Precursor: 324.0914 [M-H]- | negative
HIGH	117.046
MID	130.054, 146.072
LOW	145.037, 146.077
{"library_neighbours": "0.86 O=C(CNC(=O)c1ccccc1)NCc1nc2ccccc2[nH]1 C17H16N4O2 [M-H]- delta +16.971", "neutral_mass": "325.0982", "formula": "C18H16ClN3O", "precursor_ion": "C18H15ClN3O-", "smiles": "O=C(NCc1nc2ccccc2[nH]1)C1(c2ccc(Cl)cc2)CC1", "instrument": "Bruker timsTOF Pro 2", "collision_energy": "60 eV", "ccs": "180.7"}
